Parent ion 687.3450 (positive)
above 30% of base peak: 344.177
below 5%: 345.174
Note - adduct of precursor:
[2M+H]+
What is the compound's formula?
C19H22FN3O2
Elemental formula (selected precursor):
C38H45F2N6O4+
Major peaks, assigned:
344.177 C19H23FN3O2+
Instrument:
Bruker timsTOF Pro 2
Collision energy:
20 eV
Collision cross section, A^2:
269.6
